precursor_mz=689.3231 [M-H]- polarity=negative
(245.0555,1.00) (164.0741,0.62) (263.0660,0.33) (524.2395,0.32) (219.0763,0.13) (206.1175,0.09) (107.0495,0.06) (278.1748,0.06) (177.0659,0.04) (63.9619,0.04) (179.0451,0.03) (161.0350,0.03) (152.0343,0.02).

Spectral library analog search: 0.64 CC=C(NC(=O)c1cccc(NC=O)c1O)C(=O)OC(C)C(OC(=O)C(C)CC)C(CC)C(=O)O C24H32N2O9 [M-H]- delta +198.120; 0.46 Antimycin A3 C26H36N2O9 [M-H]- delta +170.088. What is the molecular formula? C34H50N4O9S. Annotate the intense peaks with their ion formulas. 524.2395 C28H34N3O7-; 63.9619 O2S-. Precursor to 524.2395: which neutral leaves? C6H15NO2S. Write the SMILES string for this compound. c12coc(n1)CC(=O)CC(O)C=C(C)C=CCNC(=O)C=CC(C)C(C(C)C)OC(=O)C1C(S(=O)(=O)CCN(CC)CC)CCN1C2=O. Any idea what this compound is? Dalfopristin. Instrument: Orbitrap ID-X. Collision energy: 20% (normalized).
